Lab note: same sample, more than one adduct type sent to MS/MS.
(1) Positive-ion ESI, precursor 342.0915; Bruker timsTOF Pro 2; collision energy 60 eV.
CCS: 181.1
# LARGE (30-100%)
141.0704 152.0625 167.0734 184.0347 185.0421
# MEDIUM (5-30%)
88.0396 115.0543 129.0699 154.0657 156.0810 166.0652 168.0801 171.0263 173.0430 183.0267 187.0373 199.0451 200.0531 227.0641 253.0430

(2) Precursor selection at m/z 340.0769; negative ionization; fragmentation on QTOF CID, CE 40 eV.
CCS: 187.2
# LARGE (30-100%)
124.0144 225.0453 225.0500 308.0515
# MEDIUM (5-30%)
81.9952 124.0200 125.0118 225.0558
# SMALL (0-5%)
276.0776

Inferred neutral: 341.0842 from 342.0915 as [M+H]+, 341.0842 from 340.0769 as [M-H]-
1. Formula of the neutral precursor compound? C17H15N3O3S
2. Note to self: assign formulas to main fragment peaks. from the [M-H]- precursor, 308.0515 C16H10N3O2S-, 225.0500 C13H9N2S-
3. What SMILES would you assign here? COC(=O)NCC(=O)Nc1nc(-c2ccc3ccccc3c2)cs1
